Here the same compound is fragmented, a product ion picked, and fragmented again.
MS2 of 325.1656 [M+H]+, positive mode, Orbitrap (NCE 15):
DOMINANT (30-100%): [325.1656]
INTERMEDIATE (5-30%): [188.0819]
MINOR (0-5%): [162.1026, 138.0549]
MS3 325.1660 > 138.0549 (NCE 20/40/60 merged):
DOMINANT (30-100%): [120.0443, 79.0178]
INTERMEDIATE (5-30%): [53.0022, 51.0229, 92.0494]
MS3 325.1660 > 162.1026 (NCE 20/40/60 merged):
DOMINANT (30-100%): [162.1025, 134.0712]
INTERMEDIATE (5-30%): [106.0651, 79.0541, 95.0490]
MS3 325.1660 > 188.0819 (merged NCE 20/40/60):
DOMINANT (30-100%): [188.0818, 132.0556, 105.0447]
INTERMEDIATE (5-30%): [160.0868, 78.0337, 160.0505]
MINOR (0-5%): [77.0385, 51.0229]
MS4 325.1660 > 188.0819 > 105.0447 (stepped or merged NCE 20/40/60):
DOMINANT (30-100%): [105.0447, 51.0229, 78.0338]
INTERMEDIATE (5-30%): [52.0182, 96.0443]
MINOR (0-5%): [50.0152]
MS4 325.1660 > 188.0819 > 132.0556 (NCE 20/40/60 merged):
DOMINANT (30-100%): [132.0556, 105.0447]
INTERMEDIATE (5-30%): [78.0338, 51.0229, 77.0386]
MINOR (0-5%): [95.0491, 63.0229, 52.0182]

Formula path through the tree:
C18H21N4O2+ -(C11H13N3)-> C7H8NO2+
C18H21N4O2+ -(C9H9NO2)-> C9H12N3+
C18H21N4O2+ -(C8H11NO)-> C10H10N3O+ -(C3H4O)-> C7H6N3+
- Candidate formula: C18H20N4O2
- Structural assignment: c1(C)nc2c(cnn2CC)cc1C(=O)Nc1cccc(OCC)c1
